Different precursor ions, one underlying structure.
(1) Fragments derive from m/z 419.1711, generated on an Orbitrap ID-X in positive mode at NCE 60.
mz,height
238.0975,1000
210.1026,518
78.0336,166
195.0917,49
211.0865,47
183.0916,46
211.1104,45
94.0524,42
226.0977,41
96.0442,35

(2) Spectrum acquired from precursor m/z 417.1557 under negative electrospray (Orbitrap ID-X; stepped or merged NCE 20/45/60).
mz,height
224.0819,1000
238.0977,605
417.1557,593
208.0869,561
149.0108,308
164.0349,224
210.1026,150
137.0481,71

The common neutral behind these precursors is 418.1638 from 419.1711 as [M+H]+, 418.1630 from 417.1557 as [M-H]-.
formula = C23H22N4O4
fragments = from the [M-H]- precursor, 238.0977 C14H12N3O-; 224.0819 C13H10N3O-; 210.1026 C13H12N3-; 164.0349 C8H6NO3-; 137.0481 C7H7NO2-
smiles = COc1ccc(OC)c(NC(=O)Cn2c(=O)n(-c3ccc(C)cc3)c3ncccc32)c1
name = N-(2,5-DIMETHOXYPHENYL)-2-[3-(4-METHYLPHENYL)-2-OXO-1H,2H,3H-IMIDAZO[4,5-B]PYRIDIN-1-YL]ACETAMIDE
